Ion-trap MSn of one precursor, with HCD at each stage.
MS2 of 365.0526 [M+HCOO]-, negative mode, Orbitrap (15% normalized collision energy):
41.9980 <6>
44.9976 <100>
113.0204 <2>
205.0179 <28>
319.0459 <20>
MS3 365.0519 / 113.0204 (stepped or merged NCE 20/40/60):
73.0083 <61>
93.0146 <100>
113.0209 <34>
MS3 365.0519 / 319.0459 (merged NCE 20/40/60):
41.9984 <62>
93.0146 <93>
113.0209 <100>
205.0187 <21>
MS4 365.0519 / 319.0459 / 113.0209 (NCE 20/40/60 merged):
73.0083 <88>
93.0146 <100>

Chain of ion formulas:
C15H11F2N4O3S-, minus C9H8N4O3S gives C6H3F2-
C15H11F2N4O3S-, minus CH2O2 gives C14H9F2N4OS-, minus C8H6N4OS gives C6H3F2-
{"formula": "C14H10F2N4OS", "smiles": "C(NC(=O)c1c(F)cccc1F)c1cn(-c2ccsc2)nn1"}
